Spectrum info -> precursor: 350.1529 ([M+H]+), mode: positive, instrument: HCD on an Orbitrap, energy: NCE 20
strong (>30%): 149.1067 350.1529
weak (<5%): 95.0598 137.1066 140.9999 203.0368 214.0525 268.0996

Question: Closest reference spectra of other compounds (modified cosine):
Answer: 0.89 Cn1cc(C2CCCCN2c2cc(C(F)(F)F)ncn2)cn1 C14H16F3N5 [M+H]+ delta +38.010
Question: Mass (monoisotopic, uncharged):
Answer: 349.1460
Question: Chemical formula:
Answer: C17H23N3O3S
Question: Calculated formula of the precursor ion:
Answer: C17H24N3O3S+
Question: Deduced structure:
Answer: CCOc1ccccc1S(=O)(=O)N1CCCC(c2cnn(C)c2)C1
